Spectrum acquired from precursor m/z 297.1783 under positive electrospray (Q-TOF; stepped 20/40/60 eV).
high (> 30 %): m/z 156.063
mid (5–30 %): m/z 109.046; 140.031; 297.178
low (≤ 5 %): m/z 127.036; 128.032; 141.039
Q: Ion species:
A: [M+H]+
Q: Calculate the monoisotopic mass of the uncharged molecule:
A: 296.1700
Q: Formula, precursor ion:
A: C16H23F2N2O+
Q: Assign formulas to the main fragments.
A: 156.063 C8H8F2N+, 141.039 C7H5F2N+, 140.031 C7H4F2N+
Q: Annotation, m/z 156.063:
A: C8H8F2N+
Q: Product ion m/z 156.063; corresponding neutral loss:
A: C8H15NO
Q: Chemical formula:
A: C16H22F2N2O
Q: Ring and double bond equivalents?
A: 6
Q: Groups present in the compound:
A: amide; aniline nitrogen; benzene ring; aryl fluoride
Q: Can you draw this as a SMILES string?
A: CN(CC(=O)NC1CCCCCC1)c1c(F)cccc1F
